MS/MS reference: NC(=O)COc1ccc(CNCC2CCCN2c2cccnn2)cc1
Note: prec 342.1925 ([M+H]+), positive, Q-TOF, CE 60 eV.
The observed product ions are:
m/z: 77.0392 | I: 7
m/z: 107.0494 | I: 100
m/z: 120.0560 | I: 8
m/z: 134.0720 | I: 3
m/z: 162.1029 | I: 15
